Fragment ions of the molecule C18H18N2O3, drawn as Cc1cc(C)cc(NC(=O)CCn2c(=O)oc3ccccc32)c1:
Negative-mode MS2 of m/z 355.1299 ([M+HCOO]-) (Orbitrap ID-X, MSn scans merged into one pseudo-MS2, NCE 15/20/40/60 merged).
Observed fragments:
MAJOR [>30%]: 134.025 [C7H4NO2-]	309.124 [C18H17N2O3-]
MODERATE [5-30%]: 41.998 [CNO-]	44.998
MINOR [<5%]: 162.056 [C9H8NO2-]
